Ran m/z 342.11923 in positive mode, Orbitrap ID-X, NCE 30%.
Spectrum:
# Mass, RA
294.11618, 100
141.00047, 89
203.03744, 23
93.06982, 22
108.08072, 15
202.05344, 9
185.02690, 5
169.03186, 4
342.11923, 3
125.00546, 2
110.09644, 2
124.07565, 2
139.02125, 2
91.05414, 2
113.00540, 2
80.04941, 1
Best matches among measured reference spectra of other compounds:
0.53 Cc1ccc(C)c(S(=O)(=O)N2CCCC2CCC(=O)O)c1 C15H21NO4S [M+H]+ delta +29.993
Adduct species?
[M+H]+
Which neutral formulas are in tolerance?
C16H23NO3S2 (+0.1 ppm), C14H17F2N5OS (-0.7 ppm), C11H15F4N5O3 (+2.5 ppm), C16H21ClFN3S (-2.7 ppm); 32 CHNOPSFCl formulas within 5 ppm
Molecular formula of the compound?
C16H23NO3S2
Major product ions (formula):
294.11618 C15H20NO3S+; 141.00047 C6H5O2S+; 93.06982 C7H9+
Detected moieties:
sulfonamide; thioether; benzene ring; piperidine; pyrrolidine
2D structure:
C(C)Oc1ccccc1S(=O)(=O)N1C2CCC1CC(SC)C2
